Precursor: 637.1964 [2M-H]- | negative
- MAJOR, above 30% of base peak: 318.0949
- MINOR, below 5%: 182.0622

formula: C17H15F2NO3
groups: carboxylic acid; amide; benzene ring; aryl fluoride
smiles: O=C(Cc1cccc(F)c1)NC(Cc1ccc(F)cc1)C(=O)O
instrument: Bruker timsTOF Pro 2
collision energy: 20 eV
ccs: 236.0
